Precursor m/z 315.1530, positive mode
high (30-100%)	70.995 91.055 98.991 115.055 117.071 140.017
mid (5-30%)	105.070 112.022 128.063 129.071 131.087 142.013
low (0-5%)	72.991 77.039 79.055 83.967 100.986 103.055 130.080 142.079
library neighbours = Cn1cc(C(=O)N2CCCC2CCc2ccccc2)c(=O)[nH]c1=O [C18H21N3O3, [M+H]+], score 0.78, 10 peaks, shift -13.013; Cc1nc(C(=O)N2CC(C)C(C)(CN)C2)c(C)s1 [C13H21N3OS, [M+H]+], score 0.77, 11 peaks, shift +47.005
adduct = [M+H]+
neutral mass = 314.1453
formula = C18H22N2OS
precursor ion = C18H23N2OS+
groups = amide; benzene ring; pyrrolidine; thiazole
smiles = c1ccccc1C1CC(C)N(C(=O)c2nc(C)sc2C)C1C
instrument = Bruker timsTOF Pro 2
collision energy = 60 eV
ccs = 175.8
